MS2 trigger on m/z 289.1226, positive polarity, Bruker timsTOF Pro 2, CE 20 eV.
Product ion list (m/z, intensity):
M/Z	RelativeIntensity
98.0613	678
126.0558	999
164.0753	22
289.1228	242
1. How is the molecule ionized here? [M+H]+
2. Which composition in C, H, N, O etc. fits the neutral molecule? C12H20N2O4S
3. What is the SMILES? C1CCCS(=O)(=O)C1CNC(=O)CN1CCCC1=O
4. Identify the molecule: N-[(1,1-dioxo-1lambda6-thian-2-yl)methyl]-2-(2-oxopyrrolidin-1-yl)acetamide
